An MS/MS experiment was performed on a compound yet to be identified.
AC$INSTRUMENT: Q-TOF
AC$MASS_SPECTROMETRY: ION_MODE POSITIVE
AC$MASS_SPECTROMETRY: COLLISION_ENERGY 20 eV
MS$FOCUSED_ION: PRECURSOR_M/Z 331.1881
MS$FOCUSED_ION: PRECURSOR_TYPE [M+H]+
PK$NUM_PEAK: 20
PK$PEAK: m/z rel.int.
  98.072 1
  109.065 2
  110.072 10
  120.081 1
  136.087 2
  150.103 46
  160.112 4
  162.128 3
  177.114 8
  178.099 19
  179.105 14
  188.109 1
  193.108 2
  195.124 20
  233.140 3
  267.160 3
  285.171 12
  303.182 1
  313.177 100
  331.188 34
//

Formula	C16H22N6O2
Smiles	c1(N2CCCC(n3cc(CC4(O)CCC4)nn3)C2=O)ccn(C)n1
Name	3-{4-[(1-hydroxycyclobutyl)methyl]-1H-1,2,3-triazol-1-yl}-1-(1-methyl-1H-pyrazol-3-yl)piperidin-2-one
